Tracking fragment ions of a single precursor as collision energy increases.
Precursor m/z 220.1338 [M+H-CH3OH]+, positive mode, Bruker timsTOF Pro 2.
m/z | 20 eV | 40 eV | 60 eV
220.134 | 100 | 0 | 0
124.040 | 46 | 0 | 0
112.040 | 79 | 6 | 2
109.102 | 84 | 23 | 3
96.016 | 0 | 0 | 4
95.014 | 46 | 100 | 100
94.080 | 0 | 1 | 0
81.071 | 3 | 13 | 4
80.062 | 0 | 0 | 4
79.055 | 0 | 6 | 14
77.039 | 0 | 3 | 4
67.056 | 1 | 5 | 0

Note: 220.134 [C13H18NO2+] is the top peak at low CE, replaced by 95.014 [C5H3O2+] once the energy is high.
fragments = 124.040 C6H6NO2+, 112.040 C5H6NO2+, 109.102 C8H13+, 95.014 C5H3O2+, 81.071 C6H9+, 79.055 C6H7+
formula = C14H21NO3
smiles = COC1(CNC(=O)c2ccco2)CCC(C)CC1
